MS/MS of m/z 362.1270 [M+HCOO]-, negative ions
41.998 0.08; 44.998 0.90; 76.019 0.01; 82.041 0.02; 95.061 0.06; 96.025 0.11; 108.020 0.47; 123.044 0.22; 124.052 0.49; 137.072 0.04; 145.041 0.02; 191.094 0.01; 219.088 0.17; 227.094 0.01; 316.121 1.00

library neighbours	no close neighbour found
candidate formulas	C15H16FN5O2 (0.0 ppm), C14H23NO5S (-2.8 ppm), C14H20FNO6 (+4.2 ppm); 20 CHNOPSFCl formulas within 5 ppm
formula	C15H16FN5O2
fragments	316.121 C15H15FN5O2-, 124.052 C5H6N3O-, 108.020 C4H2N3O-
smiles	c1(NC(C)=O)cnn(C2CCN(C(=O)c3ccncc3F)C2)c1
instrument	Orbitrap ID-X, MSn scans merged into one pseudo-MS2
collision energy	NCE 15/20/40/60 merged
